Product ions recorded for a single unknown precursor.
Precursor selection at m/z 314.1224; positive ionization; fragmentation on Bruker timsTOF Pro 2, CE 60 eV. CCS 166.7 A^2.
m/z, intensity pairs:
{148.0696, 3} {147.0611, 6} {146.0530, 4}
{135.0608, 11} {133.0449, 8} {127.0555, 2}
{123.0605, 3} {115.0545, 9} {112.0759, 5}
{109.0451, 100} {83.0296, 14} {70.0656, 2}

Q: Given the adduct [M+H]+, what is the neutral mass? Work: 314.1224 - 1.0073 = 313.1151 Da.
Mass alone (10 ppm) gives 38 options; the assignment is C15H20FNO3S, error +1.1 ppm, RDBE 6.
My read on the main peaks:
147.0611 C10H8F+, loss of C5H13NO3S
146.0530 C10H7F+, loss of C5H14NO3S
135.0608 C9H8F+, loss of C6H13NO3S
133.0449 C9H6F+, loss of C6H15NO3S
115.0545 C9H7+, loss of C6H14FNO3S
112.0759 C6H10NO+, loss of C9H11FO2S
109.0451 C7H6F+, loss of C8H15NO3S; fluorobenzyl
Cleavage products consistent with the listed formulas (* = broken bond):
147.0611 *CCC(*)Cc1ccc(F)cc1
135.0608 *CC(*)Cc1ccc(F)cc1
133.0449 *CC(*)Cc1ccc(F)cc1
109.0451 *Cc1ccc(F)cc1
Formula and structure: C15H20FNO3S; CCS(=O)(=O)CC(=O)N1CCCC1Cc1ccc(F)cc1
